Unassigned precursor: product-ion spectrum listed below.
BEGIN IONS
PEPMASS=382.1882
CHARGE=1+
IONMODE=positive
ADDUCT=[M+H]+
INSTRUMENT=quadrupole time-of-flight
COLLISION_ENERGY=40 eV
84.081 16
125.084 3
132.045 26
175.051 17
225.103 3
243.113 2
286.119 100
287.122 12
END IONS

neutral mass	381.1801
precursor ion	C20H24N5O3+
fragments	286.119 C15H16N3O3+, 175.051 C9H7N2O2+, 84.081 C5H10N+
formula	C20H23N5O3
groups	amide; benzene ring; pyrrolidine; imidazole; pyrimidine
smiles	CCc1nccn1CC1CCCN1C(=O)Cn1c(=O)[nH]c(=O)c2ccccc21
